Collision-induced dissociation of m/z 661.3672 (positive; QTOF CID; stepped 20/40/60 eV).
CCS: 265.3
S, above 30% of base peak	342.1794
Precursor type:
[2M+Na]+
What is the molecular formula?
C17H25N3O3
